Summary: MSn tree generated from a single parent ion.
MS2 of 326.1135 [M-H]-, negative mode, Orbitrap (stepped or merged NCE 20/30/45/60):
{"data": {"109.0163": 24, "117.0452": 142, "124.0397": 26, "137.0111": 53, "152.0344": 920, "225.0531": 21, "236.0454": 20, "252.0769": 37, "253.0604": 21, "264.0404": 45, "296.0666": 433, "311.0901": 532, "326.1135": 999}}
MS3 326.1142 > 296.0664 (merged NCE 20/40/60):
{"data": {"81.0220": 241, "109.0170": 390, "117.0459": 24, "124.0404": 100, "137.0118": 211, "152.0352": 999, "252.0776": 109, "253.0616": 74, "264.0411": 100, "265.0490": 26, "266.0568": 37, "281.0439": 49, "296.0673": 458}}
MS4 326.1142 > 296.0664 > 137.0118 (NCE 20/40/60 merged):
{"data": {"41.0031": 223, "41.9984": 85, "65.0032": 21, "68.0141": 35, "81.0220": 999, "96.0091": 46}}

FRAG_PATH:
C17H16N3O4- -(C2H6)-> C15H10N3O4-
{"formula": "C17H17N3O4", "smiles": "COc1cc(NC(=O)c2n[nH]c3ccccc23)cc(OC)c1OC"}
